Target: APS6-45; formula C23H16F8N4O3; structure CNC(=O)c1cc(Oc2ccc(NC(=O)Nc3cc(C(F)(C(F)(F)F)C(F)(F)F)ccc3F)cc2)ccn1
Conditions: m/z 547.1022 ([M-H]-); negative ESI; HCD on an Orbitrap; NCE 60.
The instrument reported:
68.996:5[CF3-] 151.051:2[C7H7N2O2-] 168.007:3 186.999:4 188.013:3[C8H2F4N-] 189.020:3 197.997:20 210.999:6 211.051:2 216.008:4[C9H2F4NO-] 218.003:48[C9HF5N-] 238.009:100[C9H2F6N-] 258.015:83[C9H3F7N-] 278.021:61[C9H4F8N-]
